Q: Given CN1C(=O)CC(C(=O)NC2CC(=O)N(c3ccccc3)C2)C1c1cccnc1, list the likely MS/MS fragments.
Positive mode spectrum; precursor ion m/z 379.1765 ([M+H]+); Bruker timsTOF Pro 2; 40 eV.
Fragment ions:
104.050 2 C7H6N+
117.058 3 C8H7N+
118.066 5 C8H8N+
121.077 9 C7H9N2+
132.081 9 C9H10N+
160.076 100 C10H10NO+
177.103 4 C10H13N2O+
203.083 2 C11H11N2O2+
220.109 6 C11H14N3O2+
